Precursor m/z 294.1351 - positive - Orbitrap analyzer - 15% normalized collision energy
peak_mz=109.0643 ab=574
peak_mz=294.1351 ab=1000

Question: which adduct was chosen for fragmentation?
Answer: [M+H]+
Question: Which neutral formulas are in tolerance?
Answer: C16H15N5O (+0.6 ppm), C12H20FNO6 (+1.2 ppm), C10H20ClF4N3 (-1.2 ppm), C8H19N7O3S (+2.8 ppm); 10 CHNOPSFCl formulas within 5 ppm
Question: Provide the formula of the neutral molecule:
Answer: C16H15N5O
Question: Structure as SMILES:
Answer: CC1=C(C(=O)Nc2cnn(-c3ncccc3C#N)c2)CCC1
